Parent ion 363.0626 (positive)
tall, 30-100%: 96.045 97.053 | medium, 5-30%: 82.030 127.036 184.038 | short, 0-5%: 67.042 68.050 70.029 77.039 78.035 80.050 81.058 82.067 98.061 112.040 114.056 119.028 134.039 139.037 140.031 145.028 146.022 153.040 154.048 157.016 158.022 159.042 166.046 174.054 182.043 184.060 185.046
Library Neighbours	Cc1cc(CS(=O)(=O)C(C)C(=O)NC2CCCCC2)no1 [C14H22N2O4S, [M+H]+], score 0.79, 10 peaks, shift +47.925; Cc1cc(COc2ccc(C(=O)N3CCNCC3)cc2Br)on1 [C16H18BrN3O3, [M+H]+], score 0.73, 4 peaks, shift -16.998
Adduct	[M+H]+
Formula	C14H13F3N2O4S
Groups	amide; sulfone; benzene ring; aryl fluoride
Smiles	Cc1cc(CS(=O)(=O)C(C)C(=O)Nc2ccc(F)c(F)c2F)no1
Name	2-[(5-methyl-1,2-oxazol-3-yl)methanesulfonyl]-N-(2,3,4-trifluorophenyl)propanamide
Instrument	Bruker timsTOF Pro 2
Collision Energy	60 eV
Ccs	174.0
